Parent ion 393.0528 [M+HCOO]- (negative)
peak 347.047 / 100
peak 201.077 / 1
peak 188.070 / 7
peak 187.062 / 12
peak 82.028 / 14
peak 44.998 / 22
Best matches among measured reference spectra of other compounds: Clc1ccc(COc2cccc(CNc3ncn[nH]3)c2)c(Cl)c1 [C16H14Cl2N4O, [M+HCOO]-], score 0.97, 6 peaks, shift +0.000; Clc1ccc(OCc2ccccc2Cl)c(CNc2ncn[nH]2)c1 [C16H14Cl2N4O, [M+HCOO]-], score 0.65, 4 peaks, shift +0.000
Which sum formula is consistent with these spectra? C16H14Cl2N4O
Major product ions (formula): 347.047 C16H13Cl2N4O-; 188.070 C9H8N4O-; 187.062 C9H7N4O-; 82.028 C2H2N4-
Compute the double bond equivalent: 11
List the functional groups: benzene ring, aryl chloride
Title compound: N-{3-[(2,6-dichlorobenzyl)oxy]benzyl}-4H-1,2,4-triazol-3-amine
Identify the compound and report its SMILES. C(Nc1ncn[nH]1)c1cccc(OCc2c(Cl)cccc2Cl)c1
MS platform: Orbitrap ID-X
Which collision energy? stepped or merged NCE 15/20/60
